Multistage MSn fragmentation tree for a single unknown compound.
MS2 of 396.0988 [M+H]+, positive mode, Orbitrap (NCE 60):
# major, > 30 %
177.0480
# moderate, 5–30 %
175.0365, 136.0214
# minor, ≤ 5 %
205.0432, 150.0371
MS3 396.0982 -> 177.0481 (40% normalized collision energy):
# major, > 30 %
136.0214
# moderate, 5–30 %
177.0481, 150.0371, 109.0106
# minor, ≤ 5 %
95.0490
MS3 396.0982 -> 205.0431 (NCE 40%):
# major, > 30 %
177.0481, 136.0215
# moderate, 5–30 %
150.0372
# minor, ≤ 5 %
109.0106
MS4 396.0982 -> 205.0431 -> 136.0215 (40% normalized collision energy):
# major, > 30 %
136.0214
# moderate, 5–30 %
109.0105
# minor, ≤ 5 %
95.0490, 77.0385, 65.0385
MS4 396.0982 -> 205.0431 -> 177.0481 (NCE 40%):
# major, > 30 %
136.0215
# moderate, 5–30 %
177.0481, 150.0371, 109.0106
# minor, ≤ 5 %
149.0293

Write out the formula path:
C18H17F3N3O2S+ -(C9H8F3NO2)-> C9H9N2S+
C18H17F3N3O2S+ -(C8H8F3NO)-> C10H9N2OS+ -(C3H3NO)-> C7H6NS+
C18H17F3N3O2S+ -(C8H8F3NO)-> C10H9N2OS+ -(CO)-> C9H9N2S+
{"formula": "C18H16F3N3O2S", "smiles": "C(=O)(CN(C)c1nc2ccccc2s1)NCc1ccc(OC(F)(F)F)cc1"}
